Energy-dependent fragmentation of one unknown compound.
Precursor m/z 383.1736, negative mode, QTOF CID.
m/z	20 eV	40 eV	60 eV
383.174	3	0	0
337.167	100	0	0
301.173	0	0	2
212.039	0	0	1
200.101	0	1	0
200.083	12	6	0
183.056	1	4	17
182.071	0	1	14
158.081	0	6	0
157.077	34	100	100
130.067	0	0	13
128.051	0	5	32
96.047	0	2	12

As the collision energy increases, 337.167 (C19H21N4O2-) gives way to 157.077 (C10H9N2-) as the dominant ion.
ADDUCT	[M+HCOO]-
FRAGMENTS	337.167 C19H21N4O2-; 200.083 C11H10N3O-; 183.056 C11H7N2O-; 182.071 C11H8N3-; 157.077 C10H9N2-; 130.067 C9H8N-; 128.051 C9H6N-; 96.047 C5H6NO-
FORMULA	C19H22N4O2
SMILES	CCC(NC(=O)NCc1ccc2ncccc2c1)c1c(C)noc1C
